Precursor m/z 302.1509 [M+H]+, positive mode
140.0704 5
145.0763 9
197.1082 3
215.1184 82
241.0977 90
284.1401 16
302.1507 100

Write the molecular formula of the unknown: C16H19N3O3. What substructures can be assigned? amide; alcohol; benzene ring; imidazole. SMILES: O=C(NCCO)C1CCOC1c1nccn1-c1ccccc1. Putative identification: (2R,3R)-N-(2-hydroxyethyl)-2-(1-phenyl-1H-imidazol-2-yl)oxolane-3-carboxamide. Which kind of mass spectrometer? Bruker timsTOF Pro 2. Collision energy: 20 eV. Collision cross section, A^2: 169.5.
